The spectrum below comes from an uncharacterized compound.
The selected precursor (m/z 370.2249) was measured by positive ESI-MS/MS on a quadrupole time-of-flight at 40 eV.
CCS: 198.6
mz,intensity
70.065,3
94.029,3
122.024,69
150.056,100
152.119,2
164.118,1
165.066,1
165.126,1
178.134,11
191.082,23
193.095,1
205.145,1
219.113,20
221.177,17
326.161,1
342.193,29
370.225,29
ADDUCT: [M+H]+
NEUTRAL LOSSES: C2H4 (ethylene) to 342.193
FORMULA: C20H27N5O2
RDBE: 10
SMILES: CCOc1ccc(C(=O)N2CCN(c3cc(C)nc(C(C)C)n3)CC2)cn1
